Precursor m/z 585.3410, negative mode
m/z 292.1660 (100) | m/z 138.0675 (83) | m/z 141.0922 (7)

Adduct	[2M-H]-
Neutral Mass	293.1739
Formula	C15H23N3O3
Smiles	CCn1cc(C(=O)NCC(C(=O)O)C2CCCCC2)cn1
Instrument	Bruker timsTOF Pro 2
Collision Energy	60 eV
Ccs	236.8
